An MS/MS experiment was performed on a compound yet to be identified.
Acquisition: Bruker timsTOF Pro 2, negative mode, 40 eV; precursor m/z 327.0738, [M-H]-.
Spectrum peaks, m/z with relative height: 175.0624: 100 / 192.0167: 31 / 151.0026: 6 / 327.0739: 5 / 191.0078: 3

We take [M-H]-, so the intact neutral weighs 327.0738 + 1.0073 = 328.0811 Da.
83 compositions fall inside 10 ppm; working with C16H13FN4OS (+5.1 ppm; RDBE 12).
Annotated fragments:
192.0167 C9H5FN2S-, loss of C7H7N2O
191.0078 C9H4FN2S-, loss of C7H8N2O
Likely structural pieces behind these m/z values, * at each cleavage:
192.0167 *Nc1nc(-c2cccc(F)c2)cs1
191.0078 *Nc1nc(-c2cccc(F)c2)cs1
Correct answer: c1c(C)nc(C)nc1C(=O)Nc1nc(-c2cccc(F)c2)cs1 with formula C16H13FN4OS
